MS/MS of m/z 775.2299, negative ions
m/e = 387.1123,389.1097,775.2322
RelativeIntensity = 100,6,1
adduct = [2M-H]-
neutral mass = 388.1190
formula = C20H21ClN2O4
instrument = Bruker timsTOF Pro 2
collision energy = 20 eV
ccs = 262.1
